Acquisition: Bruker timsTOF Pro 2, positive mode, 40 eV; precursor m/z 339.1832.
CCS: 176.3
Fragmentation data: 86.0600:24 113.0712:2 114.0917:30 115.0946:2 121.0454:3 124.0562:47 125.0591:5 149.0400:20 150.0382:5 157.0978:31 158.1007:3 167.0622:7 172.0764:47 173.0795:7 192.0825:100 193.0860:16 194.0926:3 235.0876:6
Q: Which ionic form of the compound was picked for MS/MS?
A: [M+H]+
Q: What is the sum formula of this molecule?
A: C16H23FN4O3
Q: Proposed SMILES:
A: N1(CCNC(=O)CC(NC(N)=O)c2ccccc2F)CCOCC1
